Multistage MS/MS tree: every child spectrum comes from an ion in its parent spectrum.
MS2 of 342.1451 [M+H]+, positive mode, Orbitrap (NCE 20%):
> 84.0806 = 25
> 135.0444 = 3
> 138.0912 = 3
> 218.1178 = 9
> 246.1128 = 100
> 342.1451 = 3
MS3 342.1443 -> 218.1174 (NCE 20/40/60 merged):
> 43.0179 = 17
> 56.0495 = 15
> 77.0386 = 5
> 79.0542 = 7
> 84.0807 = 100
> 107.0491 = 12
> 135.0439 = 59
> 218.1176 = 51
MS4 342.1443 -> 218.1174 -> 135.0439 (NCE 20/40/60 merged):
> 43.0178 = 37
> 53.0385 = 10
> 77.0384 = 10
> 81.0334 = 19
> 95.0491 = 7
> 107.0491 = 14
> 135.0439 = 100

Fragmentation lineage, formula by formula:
C18H20N3O4+ -(C5H4N2O2)-> C13H16NO2+ -(C5H9N)-> C8H7O2+
Which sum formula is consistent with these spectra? C18H19N3O4. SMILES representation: O=C(C1COc2ccccc2O1)N1CCCC(Oc2cnccn2)C1.
